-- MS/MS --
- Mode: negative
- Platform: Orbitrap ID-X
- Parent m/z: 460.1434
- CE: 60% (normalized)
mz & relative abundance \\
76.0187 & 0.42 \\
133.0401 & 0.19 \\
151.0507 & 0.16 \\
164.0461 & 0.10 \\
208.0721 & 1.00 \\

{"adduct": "[M+HCOO]-", "formula": "C20H19F2N5O3", "smiles": "Cn1c(=O)c2cc(C(=O)NC3CCN(c4ccc(F)cc4F)C3)cnc2n(C)c1=O"}
